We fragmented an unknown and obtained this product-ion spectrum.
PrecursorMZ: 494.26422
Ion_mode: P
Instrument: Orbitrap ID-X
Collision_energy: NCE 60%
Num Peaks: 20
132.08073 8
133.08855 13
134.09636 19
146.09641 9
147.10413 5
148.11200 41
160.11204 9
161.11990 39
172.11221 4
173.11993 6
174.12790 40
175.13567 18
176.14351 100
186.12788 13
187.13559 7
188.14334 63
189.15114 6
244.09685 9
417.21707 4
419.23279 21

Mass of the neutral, [M+H]+ basis: 494.26422 - 1.0073 = 493.2569 Da
86 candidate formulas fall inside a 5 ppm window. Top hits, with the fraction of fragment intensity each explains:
C23H36ClN7O3 +0.3 ppm, 100%
C22H36N7O4P +0.6 ppm, 100%
C28H35N3O5 -1.5 ppm, 100%
Tie-break: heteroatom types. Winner C28H35N3O5 (-1.5 ppm, RDBE 13); runner-up C23H36ClN7O3 needs more element kinds.
Explained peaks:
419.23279 C26H31N2O3+, loss of C2H5NO2
188.14334 C13H18N+, loss of C15H18N2O5
186.12788 C13H16N+, loss of C15H20N2O5
176.14351 C12H18N+, loss of C16H18N2O5
175.13567 C12H17N+, loss of C16H19N2O5
174.12790 C12H16N+, loss of C16H20N2O5
148.11200 C10H14N+, loss of C18H22N2O5
134.09636 C9H12N+, loss of C19H24N2O5
133.08855 C9H11N+, loss of C19H25N2O5
The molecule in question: Paraherquamide (C28H35N3O5), SMILES CN1C(=O)C23CC4C1(CN2CCC3(C)O)CC1(C(=O)Nc2c1ccc1c2OC=CC(C)(C)O1)C4(C)C.
Identify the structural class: Organoheterocyclic compounds > Azaspirodecane derivatives
